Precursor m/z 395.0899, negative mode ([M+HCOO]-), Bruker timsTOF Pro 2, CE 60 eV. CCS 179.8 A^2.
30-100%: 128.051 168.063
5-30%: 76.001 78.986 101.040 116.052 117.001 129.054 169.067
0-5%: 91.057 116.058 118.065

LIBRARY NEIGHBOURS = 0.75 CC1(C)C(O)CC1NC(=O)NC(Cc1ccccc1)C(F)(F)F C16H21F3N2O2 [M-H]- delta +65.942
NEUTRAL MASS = 350.0912
FORMULA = C14H17F3N2O3S
FRAGMENTS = 168.063 C9H8F2N-, 128.051 C9H6N-, 117.001 C4H5O2S-, 101.040 C8H5-, 76.001 C2F2N-
SMILES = O=C(NC1CCS(=O)(=O)C1)NC(Cc1ccccc1)C(F)(F)F
